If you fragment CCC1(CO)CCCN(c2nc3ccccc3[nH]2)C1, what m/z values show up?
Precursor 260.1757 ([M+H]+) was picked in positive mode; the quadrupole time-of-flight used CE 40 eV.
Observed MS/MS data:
s (over 30%): 134.0720,146.0721,160.0879,172.0875,214.1343,242.1656,260.1764
m (5 to 30%): 67.0545,81.0703,109.1017,118.0532,119.0609,132.0687,133.0663,158.0722,184.0877,185.0947,186.1033,200.1190
Ion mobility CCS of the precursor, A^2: 159.4
